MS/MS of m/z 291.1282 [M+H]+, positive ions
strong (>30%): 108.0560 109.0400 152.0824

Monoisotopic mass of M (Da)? 290.1201. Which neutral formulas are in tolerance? C15H24Cl2O (+1.7 ppm), C14H18N4OS (+2.7 ppm), C12H20FN2O3P (+4.7 ppm), C13H22O5S (+7.3 ppm), C11H22N4OS2 (-8.9 ppm); 29 CHNOPSFCl formulas within 10 ppm. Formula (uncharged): C14H18N4OS. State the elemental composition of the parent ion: C14H19N4OS+. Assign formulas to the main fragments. 152.0824 C7H10N3O+; 109.0400 C5H5N2O+; 108.0560 C5H6N3+. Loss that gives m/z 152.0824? C7H9NS. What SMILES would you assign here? Cc1cc(C(=O)NCCN2CCc3sccc3C2)[nH]n1. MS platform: Bruker timsTOF Pro 2. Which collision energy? 40 eV. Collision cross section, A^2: 168.8.
